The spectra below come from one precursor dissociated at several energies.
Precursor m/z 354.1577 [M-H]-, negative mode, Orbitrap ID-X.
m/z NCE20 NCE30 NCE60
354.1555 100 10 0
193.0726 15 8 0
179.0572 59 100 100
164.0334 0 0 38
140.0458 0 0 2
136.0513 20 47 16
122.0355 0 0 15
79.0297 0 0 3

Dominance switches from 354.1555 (C18H20N5O3-) to 179.0572 (C7H7N4O2-) across the collision energy range.
formula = C18H21N5O3
class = Purines and purine derivatives
smiles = CC(C)c1ccc(NC(=O)Cn2cnc3c2c(=O)n(C)c(=O)n3C)cc1
